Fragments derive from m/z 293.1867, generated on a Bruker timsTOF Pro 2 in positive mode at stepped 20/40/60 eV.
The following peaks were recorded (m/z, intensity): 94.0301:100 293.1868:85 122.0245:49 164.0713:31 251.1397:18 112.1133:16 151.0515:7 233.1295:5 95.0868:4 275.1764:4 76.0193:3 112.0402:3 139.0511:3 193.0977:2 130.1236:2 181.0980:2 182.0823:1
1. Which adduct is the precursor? [M+H]+
2. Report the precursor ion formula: C16H25N2O3+
3. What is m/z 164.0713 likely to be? C9H10NO2+
4. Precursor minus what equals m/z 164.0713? C7H15NO
5. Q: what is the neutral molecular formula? C16H24N2O3
6. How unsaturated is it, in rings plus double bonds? 6
7. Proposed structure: CC(C)Oc1ccc(C(=O)N2CCC(CO)CC2C)nc1
